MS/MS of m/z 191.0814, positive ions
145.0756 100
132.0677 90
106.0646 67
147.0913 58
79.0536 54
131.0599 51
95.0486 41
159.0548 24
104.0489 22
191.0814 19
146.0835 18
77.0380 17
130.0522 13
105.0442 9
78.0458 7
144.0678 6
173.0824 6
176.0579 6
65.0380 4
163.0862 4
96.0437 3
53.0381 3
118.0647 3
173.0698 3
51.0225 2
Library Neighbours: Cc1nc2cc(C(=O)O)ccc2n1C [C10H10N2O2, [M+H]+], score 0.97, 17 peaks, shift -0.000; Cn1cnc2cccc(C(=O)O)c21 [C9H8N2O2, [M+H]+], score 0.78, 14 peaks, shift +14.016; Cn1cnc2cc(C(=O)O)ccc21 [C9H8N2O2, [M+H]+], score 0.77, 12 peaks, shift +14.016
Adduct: [M+H]+
Candidate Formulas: C10H10N2O2 (-0.5 ppm), C5H11ClN6 (+4.0 ppm)
Formula: C10H10N2O2
Diagnostic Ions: 77.0380 = phenyl
Smiles: Cc1nc2ccc(C(=O)O)cc2n1C
Instrument: Orbitrap ID-X
Collision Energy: 60% (normalized)
